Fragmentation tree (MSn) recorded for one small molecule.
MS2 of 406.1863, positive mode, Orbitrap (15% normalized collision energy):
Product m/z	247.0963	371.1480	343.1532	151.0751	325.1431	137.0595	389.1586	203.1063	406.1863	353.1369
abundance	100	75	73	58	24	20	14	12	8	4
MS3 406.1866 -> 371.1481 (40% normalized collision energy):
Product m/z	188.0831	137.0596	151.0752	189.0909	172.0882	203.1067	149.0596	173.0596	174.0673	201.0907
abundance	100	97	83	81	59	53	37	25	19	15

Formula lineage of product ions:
C21H28NO7+ -(H5NO)-> C21H23O6+
Adduct	[M+NH4]+
Formula	C21H24O7
Class	Lignans, neolignans and related compounds > Furanoid lignans
Np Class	Shikimates and Phenylpropanoids / Lignans
Smiles	COc1cc(CC2(O)C(=O)OCC2Cc2ccc(OC)c(OC)c2)ccc1O
Name	Trachelogenin
